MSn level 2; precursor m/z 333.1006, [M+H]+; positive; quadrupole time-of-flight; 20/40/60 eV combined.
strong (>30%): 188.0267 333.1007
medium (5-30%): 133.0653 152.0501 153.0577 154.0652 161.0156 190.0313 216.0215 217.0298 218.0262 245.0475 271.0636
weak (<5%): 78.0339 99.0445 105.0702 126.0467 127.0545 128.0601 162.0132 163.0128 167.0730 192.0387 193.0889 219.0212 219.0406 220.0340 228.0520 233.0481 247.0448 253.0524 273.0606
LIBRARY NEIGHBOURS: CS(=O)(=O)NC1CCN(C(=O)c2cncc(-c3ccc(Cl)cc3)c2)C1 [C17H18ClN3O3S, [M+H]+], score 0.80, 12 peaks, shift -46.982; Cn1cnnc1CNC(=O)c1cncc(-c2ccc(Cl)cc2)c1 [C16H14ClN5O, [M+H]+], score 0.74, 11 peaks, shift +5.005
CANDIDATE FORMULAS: C17H17ClN2O3 (+1.7 ppm), C13H18F2N4S2 (-2.3 ppm), C9H22FN4O2PS2 (+8.3 ppm), C13H13ClN8O (+9.8 ppm); 83 CHNOPSFCl formulas within 10 ppm
FORMULA: C17H17ClN2O3
GROUPS: amide, benzene ring, pyridine, aryl chloride
SMILES: O=C(NCC1COCCO1)c1cncc(-c2ccc(Cl)cc2)c1
